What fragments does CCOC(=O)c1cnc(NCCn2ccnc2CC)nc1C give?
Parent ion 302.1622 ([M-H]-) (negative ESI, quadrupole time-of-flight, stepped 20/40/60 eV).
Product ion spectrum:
INTENSE [> 30 %]: 95.061,302.162
MODERATE [5–30 %]: 80.037,180.078
FAINT [≤ 5 %]: 107.049,206.093
Collision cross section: 179.7
